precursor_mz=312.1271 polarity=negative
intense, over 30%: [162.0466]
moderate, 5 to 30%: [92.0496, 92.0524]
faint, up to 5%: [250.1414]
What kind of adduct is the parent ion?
[M-H]-
Monoisotopic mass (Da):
313.1339
Formula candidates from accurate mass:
C16H16FN5O (+1.6 ppm), C9H24N5O3PS (+2.0 ppm), C12H21F2NO6 (+2.2 ppm), C11H16F5N5 (+5.7 ppm), C11H19N7O2S (+7.3 ppm); 33 CHNOPSFCl formulas within 10 ppm
State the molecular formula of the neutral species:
C16H16FN5O
Precursor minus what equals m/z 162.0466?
C8H10N2O
Structure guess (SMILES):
N#CC1(C(=O)NCc2nc(-c3ccc(F)cc3)n[nH]2)CCCC1
Which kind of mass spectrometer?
Bruker timsTOF Pro 2
Which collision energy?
60 eV
CCS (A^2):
179.6
